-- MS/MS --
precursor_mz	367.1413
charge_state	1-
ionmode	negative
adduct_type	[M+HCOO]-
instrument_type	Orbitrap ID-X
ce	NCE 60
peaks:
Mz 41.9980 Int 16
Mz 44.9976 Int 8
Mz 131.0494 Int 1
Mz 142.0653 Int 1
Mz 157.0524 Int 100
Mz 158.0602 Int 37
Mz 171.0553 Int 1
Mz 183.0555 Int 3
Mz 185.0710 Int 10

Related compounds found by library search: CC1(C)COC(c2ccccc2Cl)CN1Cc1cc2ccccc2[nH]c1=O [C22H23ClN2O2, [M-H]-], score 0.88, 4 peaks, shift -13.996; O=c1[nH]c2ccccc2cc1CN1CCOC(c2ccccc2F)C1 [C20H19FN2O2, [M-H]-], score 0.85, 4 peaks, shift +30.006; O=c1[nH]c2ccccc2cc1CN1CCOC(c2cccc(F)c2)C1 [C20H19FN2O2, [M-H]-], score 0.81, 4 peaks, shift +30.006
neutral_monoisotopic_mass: 322.1430
Formulas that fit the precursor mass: C18H18N4O2 (+0.4 ppm), C10H19F5N4O2 (+0.9 ppm), C18H26OS2 (+1.8 ppm), C12H24Cl2N6 (-2.6 ppm), C17H22O6 (+4.5 ppm); 20 CHNOPSFCl formulas within 5 ppm
Determine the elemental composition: C18H18N4O2
Formula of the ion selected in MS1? C19H19N4O4-
Fragment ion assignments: 41.9980 CNO-
Assigned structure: O=C(Cn1cc(-c2ccccc2)ncc1=O)NCCn1cccc1
